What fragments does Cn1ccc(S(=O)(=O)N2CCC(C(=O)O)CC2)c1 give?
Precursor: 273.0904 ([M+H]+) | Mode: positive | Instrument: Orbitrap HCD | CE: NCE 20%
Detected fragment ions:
strong (>30%): 144.0114 [C5H6NO2S+] 112.0756 [C6H10NO+]
medium (5-30%): 273.0906 [C11H17N2O4S+] 255.0798 [C11H15N2O3S+] 227.0850 [C10H15N2O2S+] 173.0381 [C6H9N2O2S+]
weak (<5%): 209.1286 128.0706 [C6H10NO2+] 96.0443 [C5H6NO+] 84.0807 [C5H10N+] 82.0650 [C5H8N+]
